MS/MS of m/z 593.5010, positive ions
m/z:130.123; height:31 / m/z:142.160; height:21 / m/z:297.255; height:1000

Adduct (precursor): [2M+H]+. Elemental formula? C17H32N2O2. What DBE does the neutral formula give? 3. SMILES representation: CC1CC(C)CC(CNC(=O)NCC2CCOCC2C)C1. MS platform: Bruker timsTOF Pro 2. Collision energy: 20 eV. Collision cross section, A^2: 260.0.
